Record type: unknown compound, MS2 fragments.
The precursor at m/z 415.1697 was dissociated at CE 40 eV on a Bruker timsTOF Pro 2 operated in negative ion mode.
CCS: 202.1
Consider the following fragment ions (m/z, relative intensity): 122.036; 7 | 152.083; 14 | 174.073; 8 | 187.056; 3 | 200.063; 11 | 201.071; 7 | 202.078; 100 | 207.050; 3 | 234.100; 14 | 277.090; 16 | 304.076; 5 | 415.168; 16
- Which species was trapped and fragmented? [M-H]-
- Assign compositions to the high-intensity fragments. 202.078 C11H9FN3-, 200.063 C11H7FN3-, 174.073 C11H9FN-, 152.083 C7H10N3O-, 122.036 C5H4N3O-
- Which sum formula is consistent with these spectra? C20H22F2N6O2
- How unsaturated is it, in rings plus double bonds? 12
- Please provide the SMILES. c1nn(Cc2cc(F)ccc2F)c(NC(=O)Cn2nc3n(c2=O)CCCCC3)c1C
